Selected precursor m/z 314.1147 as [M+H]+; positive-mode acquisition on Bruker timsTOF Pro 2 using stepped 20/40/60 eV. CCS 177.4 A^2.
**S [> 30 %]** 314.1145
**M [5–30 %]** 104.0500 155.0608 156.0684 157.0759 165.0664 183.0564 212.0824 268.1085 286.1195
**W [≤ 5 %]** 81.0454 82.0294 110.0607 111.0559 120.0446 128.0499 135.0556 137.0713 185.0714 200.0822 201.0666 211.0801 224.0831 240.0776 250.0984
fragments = 286.1195 C15H16N3O3+; 268.1085 C15H14N3O2+; 212.0824 C12H10N3O+; 185.0714 C11H9N2O+; 183.0564 C11H7N2O+; 157.0759 C10H9N2+; 156.0684 C10H8N2+; 155.0608 C10H7N2+
formula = C16H15N3O4
rdbe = 11
smiles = O=C(NC1CCOC1C(=O)O)c1cnc(-c2ccccc2)nc1
